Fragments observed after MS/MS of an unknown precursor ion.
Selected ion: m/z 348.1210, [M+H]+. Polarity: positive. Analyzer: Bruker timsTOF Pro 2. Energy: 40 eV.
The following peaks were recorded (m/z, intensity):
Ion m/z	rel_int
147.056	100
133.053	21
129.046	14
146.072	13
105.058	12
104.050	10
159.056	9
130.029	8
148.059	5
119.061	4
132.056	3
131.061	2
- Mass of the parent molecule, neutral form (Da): 347.1131
- Any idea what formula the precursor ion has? C17H14N7O2+
- Annotate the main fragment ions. 159.056 C9H7N2O+; 147.056 C8H7N2O+; 130.029 C8H4NO+; 129.046 C8H5N2+; 119.061 C7H7N2+; 105.058 C7H7N+; 104.050 C7H6N+
- m/z 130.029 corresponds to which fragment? C8H4NO+
- Lost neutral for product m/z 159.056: C8H7N5O
- Formula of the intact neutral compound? C17H13N7O2
- RDB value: 15
- Groups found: amide; benzene ring; pyrimidine
- Assigned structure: n1(CC(=O)Nc2ccc(-n3cnnn3)cc2)cnc2ccccc2c1=O
